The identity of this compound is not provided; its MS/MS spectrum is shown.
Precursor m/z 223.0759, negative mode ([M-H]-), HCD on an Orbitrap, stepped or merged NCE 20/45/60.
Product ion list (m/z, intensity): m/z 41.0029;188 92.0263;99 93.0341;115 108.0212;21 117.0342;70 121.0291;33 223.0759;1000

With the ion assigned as [M-H]-, the free molecule has mass 223.0759 + 1.0073 = 224.0832.
How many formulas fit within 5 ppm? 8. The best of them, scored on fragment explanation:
C5H10F2N6O2 -0.7 ppm, 100%
C15H12O2 -2.5 ppm, 100%
C6H14FN4O2P -3.0 ppm, 100%
C10H12F4O +3.3 ppm, 76%
C8H9FN6O +4.4 ppm, 90%
Tie-break: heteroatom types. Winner C15H12O2 (-2.5 ppm, RDBE 10); runner-up C5H10F2N6O2 needs more element kinds.
Candidate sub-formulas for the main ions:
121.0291 C7H5O2-, loss of C8H6
117.0342 C8H5O-, loss of C7H6O
93.0341 C6H5O-, loss of C9H6O
92.0263 C6H4O-, loss of C9H7O
Each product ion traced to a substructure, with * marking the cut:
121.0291 *C(=O)c1ccc(O)cc1
93.0341 *c1ccc(O)cc1
92.0263 *c1ccc(O)cc1
Output: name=4'-Hydroxychalcone; formula=C15H12O2; smiles=O=C(C=Cc1ccccc1)c1ccc(O)cc1
